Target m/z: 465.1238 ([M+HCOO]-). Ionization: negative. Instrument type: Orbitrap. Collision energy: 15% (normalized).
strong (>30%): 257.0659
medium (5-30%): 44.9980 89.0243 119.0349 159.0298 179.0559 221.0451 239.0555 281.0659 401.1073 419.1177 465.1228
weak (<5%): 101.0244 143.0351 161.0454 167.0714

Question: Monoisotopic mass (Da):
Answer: 420.1268
Question: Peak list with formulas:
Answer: 419.1177 C17H23O12-, 401.1073 C17H21O11-, 257.0659 C11H13O7-, 239.0555 C11H11O6-, 179.0559 C6H11O6-
Question: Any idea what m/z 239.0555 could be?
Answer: C11H11O6-
Question: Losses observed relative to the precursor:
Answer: CH2O2 (formic acid from the adduct) to 419.1177
Question: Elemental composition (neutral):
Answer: C17H24O12
Question: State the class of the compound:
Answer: Carbohydrates and carbohydrate conjugates
Question: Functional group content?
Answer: ester, alcohol, methoxy, glycoside, epoxide
Question: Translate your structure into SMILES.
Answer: COC(=O)C1=COC(OC2OC(CO)C(O)C(O)C2O)C2C3(C)OC3C(O)C12O
Question: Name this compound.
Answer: Sesamoside
Question: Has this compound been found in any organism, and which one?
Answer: Sesamum angolense, Phlomoides tuberosa, Phlomoides rotata and 3 more
